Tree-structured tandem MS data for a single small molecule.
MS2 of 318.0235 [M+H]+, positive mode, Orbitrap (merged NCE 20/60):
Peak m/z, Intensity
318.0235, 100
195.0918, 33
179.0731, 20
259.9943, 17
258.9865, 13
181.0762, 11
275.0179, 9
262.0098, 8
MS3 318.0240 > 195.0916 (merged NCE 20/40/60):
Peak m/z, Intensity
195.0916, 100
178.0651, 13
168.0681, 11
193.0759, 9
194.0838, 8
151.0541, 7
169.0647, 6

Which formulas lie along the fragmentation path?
C14H13BrN3O+ -(CH2BrNO)-> C13H11N2+
{"formula": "C14H12BrN3O", "name": "6-(2-amino-5-bromopyridin-3-yl)-3,4-dihydroisoquinolin-1(2H)-one", "smiles": "Nc1ncc(Br)cc1-c1ccc2c(c1)CCNC2=O"}
